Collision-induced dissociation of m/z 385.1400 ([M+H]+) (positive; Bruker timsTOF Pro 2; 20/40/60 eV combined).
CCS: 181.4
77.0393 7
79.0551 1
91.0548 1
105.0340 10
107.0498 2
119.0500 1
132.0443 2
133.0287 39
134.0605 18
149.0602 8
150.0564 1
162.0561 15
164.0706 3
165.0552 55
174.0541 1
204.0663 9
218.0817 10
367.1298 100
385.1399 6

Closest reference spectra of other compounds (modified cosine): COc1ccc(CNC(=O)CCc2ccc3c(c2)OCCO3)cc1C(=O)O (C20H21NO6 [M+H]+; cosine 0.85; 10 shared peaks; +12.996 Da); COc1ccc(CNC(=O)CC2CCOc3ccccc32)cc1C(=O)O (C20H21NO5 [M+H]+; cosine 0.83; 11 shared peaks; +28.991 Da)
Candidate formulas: C20H20N2O6 (+1.5 ppm), C18H17FN6O3 (-4.9 ppm), C17H25Cl2F3N2 (-5.1 ppm), C15H18F2N6O4 (-7.9 ppm); 131 CHNOPSFCl formulas within 10 ppm
Formula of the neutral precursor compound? C20H20N2O6
SMILES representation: c1ccc2c(c1)OCC(=O)N2CCC(=O)NCc1ccc(OC)c(C(=O)O)c1
